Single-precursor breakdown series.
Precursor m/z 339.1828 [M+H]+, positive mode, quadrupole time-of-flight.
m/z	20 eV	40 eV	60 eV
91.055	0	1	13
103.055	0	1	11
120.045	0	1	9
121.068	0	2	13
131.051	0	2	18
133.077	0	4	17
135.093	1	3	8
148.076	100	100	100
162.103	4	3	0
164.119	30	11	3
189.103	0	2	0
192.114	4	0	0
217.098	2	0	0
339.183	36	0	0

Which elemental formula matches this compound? C19H22N4O2
Translate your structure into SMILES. C1COc2ccccc2C(C(=O)N2CCN(C)c3ncccc3C2)N1
